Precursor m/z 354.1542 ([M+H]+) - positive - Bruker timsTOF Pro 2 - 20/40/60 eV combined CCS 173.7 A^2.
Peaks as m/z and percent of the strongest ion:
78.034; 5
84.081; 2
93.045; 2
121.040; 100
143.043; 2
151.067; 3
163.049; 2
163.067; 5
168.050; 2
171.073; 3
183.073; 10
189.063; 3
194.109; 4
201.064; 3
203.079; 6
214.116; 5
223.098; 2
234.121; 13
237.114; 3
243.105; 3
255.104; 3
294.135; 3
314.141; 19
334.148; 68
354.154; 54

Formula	C16H18F3N5O
Groups	urea, pyridine, imidazole, trifluoromethyl
Smiles	c1ncccc1NC(=O)N(C)CC1CCc2nc(C(F)(F)F)cn2C1
